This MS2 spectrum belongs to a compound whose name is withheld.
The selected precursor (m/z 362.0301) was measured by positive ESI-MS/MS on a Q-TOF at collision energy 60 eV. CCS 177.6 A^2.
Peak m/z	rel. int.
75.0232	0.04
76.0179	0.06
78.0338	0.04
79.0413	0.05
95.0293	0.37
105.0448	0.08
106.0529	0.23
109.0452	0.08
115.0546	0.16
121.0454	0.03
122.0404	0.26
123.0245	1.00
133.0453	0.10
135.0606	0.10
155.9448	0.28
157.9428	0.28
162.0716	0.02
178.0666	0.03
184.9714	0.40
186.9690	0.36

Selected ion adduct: [M+H]+. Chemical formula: C16H13BrFN3O. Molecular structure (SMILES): n1c(CCNc2cncc(Br)c2)coc1-c1ccc(F)cc1.
